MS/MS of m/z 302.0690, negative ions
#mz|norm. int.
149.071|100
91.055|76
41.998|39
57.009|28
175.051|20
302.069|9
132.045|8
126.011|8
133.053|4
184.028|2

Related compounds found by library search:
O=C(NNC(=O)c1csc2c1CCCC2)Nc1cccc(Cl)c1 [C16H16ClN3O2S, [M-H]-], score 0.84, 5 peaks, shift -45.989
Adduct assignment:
[M-H]-
Exact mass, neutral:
303.0775
Possible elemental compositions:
C9H14F4N3O2P (+1.0 ppm), C8H10F5N5O2 (+2.7 ppm), C15H14ClN3O2 (-3.9 ppm), C13H13ClF3N3 (+4.2 ppm), C7H16Cl2FN7O (-4.8 ppm); 26 CHNOPSFCl formulas within 5 ppm
Molecular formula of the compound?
C15H14ClN3O2
Product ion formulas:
149.071 C8H9N2O-, 91.055 C7H7-, 41.998 CNO-
Structure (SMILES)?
O=C(Cc1ccccc1)NNC(=O)Nc1cccc(Cl)c1
Any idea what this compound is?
N-(3-chlorophenyl)-2-(phenylacetyl)hydrazinecarboxamide
Instrument:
Orbitrap ID-X, MSn scans merged into one pseudo-MS2
Collision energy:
merged NCE 15/20/30/40/60
